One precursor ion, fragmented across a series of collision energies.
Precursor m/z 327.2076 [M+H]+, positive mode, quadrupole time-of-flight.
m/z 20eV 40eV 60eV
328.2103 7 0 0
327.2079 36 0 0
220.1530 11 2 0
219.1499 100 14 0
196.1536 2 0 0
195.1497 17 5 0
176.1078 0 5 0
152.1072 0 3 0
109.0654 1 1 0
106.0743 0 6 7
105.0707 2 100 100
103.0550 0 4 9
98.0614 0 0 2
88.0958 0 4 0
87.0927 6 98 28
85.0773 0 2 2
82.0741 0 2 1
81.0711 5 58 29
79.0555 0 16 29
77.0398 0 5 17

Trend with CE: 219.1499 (C13H19N2O+) dominant early, 105.0707 (C8H9+) dominant late.
{"fragments": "219.1499 C13H19N2O+, 195.1497 C11H19N2O+, 105.0707 C8H9+, 87.0927 C4H11N2+, 81.0711 C6H9+, 79.0555 C6H7+, 77.0398 C6H5+", "formula": "C20H26N2O2", "smiles": "Cc1ccc(CC(=O)N2CCN(C(=O)C3CC=CCC3)CC2)cc1", "name": "1-[4-(cyclohex-3-ene-1-carbonyl)piperazin-1-yl]-2-(4-methylphenyl)ethan-1-one"}
